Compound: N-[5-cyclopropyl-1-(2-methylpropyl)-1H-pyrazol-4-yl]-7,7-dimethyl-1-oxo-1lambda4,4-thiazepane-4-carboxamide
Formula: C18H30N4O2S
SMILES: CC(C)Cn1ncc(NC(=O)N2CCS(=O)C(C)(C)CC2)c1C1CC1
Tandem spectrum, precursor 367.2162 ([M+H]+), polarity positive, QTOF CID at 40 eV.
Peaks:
206.129: 100 [C11H16N3O+]
150.067: 72 [C7H8N3O+]
106.033: 18 [C3H8NOS+]
122.035: 9
77.007: 8 [C2H5OS+]
162.096: 8 [C7H16NOS+]
